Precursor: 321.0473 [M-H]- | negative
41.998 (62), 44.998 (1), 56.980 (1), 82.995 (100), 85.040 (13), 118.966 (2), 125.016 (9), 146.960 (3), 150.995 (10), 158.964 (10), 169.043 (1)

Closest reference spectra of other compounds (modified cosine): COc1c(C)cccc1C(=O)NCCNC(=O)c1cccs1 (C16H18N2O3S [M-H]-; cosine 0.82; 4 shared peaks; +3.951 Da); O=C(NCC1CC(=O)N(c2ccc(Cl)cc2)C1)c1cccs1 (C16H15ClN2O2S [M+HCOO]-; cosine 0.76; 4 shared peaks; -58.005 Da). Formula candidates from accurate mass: C15H15ClN2O2S (+0.9 ppm), C9H19FO7S2 (-3.3 ppm), C12H13ClF2N2O4 (+4.3 ppm), C9H10N10S2 (+4.5 ppm); 50 CHNOPSFCl formulas within 5 ppm. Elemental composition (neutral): C15H15ClN2O2S. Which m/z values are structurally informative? 41.998 = cyanate. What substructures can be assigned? amide; benzene ring; thiophene; aryl chloride. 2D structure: O=C(Cc1ccc(Cl)cc1)NCCNC(=O)c1cccs1. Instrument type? Orbitrap ID-X. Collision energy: NCE 60%.
